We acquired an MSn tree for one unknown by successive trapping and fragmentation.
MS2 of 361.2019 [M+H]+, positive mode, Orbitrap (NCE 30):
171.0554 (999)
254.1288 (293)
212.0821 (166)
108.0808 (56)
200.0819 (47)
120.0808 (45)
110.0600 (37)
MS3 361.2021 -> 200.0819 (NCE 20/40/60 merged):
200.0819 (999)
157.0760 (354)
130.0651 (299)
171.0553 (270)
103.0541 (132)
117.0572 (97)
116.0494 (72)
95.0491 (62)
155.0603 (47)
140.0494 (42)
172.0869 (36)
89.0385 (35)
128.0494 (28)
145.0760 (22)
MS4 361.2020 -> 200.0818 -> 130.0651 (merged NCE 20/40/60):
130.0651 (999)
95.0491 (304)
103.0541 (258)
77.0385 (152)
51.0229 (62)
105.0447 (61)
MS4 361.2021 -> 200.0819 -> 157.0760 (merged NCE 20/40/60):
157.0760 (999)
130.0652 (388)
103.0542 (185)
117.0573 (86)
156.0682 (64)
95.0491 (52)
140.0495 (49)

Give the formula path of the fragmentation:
C22H25N4O+ -(C11H15N)-> C11H10N3O+ -(C2H2N2O)-> C9H8N+
C22H25N4O+ -(C11H15N)-> C11H10N3O+ -(CHNO)-> C10H9N2+
Q: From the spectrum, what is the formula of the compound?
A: C22H24N4O
Q: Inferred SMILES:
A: CN(c1ccccc1)C1CCN(C(=O)c2ccnn2-c2ccccc2)CC1
